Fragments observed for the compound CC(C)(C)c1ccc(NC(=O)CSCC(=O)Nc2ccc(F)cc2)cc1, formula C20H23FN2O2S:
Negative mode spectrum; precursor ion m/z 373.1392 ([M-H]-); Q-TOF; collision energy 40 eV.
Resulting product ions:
big peaks: 110.042, 148.113, 149.029, 154.013, 162.002, 164.052, 182.008, 202.124 | mid-size peaks: 136.021, 162.036, 187.100, 190.031, 192.085, 220.081, 228.101, 339.153
Ion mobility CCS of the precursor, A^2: 197.1
